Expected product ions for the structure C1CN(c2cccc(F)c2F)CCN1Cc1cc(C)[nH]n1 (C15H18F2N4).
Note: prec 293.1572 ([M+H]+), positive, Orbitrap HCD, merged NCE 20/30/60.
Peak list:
95.0602 100 C5H7N2+
293.1574 91 C15H19F2N4+
199.1042 40 C10H13F2N2+
156.0618 11 C8H8F2N+
197.0885 6 C10H11F2N2+
42.0337 3 C2H4N+
44.0493 3 C2H6N+
